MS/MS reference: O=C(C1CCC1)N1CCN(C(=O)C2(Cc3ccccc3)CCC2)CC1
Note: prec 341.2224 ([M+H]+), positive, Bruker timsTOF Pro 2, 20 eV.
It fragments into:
67.0540 : 3 = C5H7+; 91.0542 : 15 = C7H7+; 145.1017 : 100 = C11H13+; 169.1342 : 7 = C9H17N2O+; 173.0965 : 6 = C12H13O+; 259.1808 : 5 = C16H23N2O+; 341.2222 : 15 = C21H29N2O2+
CCS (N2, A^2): 184.5
